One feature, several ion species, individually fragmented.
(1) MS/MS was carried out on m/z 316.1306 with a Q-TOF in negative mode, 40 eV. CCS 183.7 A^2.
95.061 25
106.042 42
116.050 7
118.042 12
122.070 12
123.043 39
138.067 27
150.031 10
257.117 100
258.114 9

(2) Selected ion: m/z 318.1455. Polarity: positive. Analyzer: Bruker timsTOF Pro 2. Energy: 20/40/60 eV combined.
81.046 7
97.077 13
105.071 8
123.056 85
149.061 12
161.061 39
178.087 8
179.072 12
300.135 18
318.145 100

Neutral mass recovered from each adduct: 317.1379 from 316.1306 as [M-H]-; 317.1382 from 318.1455 as [M+H]+.
FORMULA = C16H19N3O4
FRAGMENTS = from the [M-H]- precursor, 138.067 C6H8N3O-; 123.043 C7H7O2-; 122.070 C6H8N3-; 106.042 C5H4N3-; 95.061 C5H7N2-
SMILES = COc1cc(C(=O)O)ccc1CCNC(=O)c1cc(C)nn1C
